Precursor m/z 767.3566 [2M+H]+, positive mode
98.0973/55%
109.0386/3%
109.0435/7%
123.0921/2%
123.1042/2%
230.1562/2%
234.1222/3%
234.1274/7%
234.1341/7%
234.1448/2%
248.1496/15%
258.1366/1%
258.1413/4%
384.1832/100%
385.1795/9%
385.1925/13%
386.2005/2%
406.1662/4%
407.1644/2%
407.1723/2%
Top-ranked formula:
C20H22FN5O2
RDBE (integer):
12
Canonical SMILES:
Cn1cc(-c2nc(C3CCCCCN3C(=O)Cc3ccccc3F)no2)cn1
Instrument:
Bruker timsTOF Pro 2
Which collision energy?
stepped 20/40/60 eV
